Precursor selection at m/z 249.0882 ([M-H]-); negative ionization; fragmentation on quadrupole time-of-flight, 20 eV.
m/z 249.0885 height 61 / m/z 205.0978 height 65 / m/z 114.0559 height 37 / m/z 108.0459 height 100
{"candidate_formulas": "C12H14N2O4 (+0.5 ppm), C12H20ClFS (-1.4 ppm), C10H19O5P (-6.1 ppm), C11H19ClO4 (-6.8 ppm), C12H17ClF2O (+7.5 ppm); 15 CHNOPSFCl formulas within 10 ppm", "formula": "C12H14N2O4", "groups": "carboxylic acid; amide; pyridine; pyrrolidine", "smiles": "O=C(O)C1CCN(C(=O)Cn2ccccc2=O)C1"}
